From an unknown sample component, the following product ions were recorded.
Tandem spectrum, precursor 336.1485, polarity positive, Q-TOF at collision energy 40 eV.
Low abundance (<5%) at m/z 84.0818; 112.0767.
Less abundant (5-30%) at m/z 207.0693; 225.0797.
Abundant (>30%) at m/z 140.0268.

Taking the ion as [M+H]+, the neutral mass is 336.1485 - 1.0073 = 335.1412 Da.
Of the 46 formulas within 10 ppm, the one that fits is C17H22ClN3O2 (+3.5 ppm, RDBE 8).
Major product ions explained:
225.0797 C11H14ClN2O+, loss of C6H9NO
207.0693 C11H12ClN2+, loss of C6H11NO2
140.0268 C7H7ClN+, loss of C10H16N2O2
112.0767 C6H10NO+, loss of C11H13ClN2O
Cleaved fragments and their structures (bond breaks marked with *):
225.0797 *N(C)C1CCN(c2ccccc2Cl)C1=O
140.0268 *CN(*)c1ccccc1Cl
112.0767 *C(=O)C1CCCC1N
The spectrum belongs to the C17H22ClN3O2 compound CN(C(=O)C1CCCC1N)C1CCN(c2ccccc2Cl)C1=O.
